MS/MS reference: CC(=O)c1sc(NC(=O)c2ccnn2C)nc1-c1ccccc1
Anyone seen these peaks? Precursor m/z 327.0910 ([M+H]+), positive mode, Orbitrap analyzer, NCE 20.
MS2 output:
# MZ	Relative intensity	label
83.0601	4.2	C4H7N2+
109.0394	24.2	C5H5N2O+
245.0381	21.4	C12H9N2O2S+
309.0808	2.9	C16H13N4OS+
327.0911	100.0	C16H15N4O2S+
